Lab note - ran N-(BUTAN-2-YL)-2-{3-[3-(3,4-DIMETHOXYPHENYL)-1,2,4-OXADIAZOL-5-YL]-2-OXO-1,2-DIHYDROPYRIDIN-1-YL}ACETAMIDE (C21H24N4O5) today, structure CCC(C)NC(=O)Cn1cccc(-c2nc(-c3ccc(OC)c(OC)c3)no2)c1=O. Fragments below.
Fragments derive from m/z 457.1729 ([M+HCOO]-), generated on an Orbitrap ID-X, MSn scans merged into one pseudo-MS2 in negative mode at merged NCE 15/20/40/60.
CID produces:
mz,intensity
312.0989,100
44.9978,35
411.1677,31
41.9984,16
94.0298,6
